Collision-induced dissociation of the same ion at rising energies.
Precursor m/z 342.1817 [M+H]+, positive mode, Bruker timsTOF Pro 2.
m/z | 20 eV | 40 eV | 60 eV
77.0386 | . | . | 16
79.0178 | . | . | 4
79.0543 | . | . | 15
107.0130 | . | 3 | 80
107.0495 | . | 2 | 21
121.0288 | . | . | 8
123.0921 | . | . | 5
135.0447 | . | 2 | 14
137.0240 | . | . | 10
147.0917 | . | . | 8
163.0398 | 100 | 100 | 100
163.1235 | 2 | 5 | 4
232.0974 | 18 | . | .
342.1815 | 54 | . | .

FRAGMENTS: 232.0974 C13H14NO3+; 163.0398 C9H7O3+; 135.0447 C8H7O2+; 107.0495 C7H7O+; 107.0130 C6H3O2+; 79.0543 C6H7+; 77.0386 C6H5+
FORMULA: C19H23N3O3
SMILES: Cc1nn(C)c(C)c1C1CCCN1C(=O)c1cccc2c1OCCO2
